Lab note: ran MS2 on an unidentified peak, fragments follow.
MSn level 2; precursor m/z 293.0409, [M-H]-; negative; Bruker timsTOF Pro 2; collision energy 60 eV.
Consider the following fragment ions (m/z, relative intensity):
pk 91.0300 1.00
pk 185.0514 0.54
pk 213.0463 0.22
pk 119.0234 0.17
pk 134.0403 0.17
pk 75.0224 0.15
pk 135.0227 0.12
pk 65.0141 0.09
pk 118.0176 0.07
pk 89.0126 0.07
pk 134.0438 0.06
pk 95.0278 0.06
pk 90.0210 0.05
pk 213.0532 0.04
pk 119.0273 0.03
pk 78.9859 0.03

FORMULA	C13H11FN2O3S
SMILES	CS(=O)(=O)c1ccc(NC(=O)c2cccc(F)c2)cn1
